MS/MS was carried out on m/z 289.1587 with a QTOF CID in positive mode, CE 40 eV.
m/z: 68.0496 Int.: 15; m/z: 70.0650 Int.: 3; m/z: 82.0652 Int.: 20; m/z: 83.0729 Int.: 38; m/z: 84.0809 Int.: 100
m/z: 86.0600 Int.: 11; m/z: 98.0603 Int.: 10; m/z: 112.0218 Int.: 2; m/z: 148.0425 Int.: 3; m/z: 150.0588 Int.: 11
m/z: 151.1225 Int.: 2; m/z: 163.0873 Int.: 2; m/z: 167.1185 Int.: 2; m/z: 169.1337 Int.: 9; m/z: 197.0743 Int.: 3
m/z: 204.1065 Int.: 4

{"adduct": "[M+H]+", "candidate_formulas": "C13H24N2O3S (+2.3 ppm), C8H19F3N6O2 (-2.6 ppm), C14H17FN6 (+5.4 ppm), C15H22F2O3 (-7.9 ppm), C14H25O4P (+8.3 ppm); 17 CHNOPSFCl formulas within 10 ppm", "formula": "C13H24N2O3S", "fragments": "169.1337 C9H17N2O+; 150.0588 C5H12NO2S+; 98.0603 C5H8NO+; 86.0600 C4H8NO+; 84.0809 C5H10N+; 83.0729 C5H9N+; 82.0652 C5H8N+; 68.0496 C4H6N+", "diagnostic_ions": "84.0809 = tetrahydropyridinium (piperidine type), 70.0650 = pyrrolinium (proline/pyrrolidine immonium)", "rdbe": "3", "groups": "lactam; sulfonamide; piperidine", "smiles": "CCCCS(=O)(=O)N1CCCC(N2CCCC2=O)C1", "name": "1-[1-(butane-1-sulfonyl)piperidin-3-yl]pyrrolidin-2-one"}
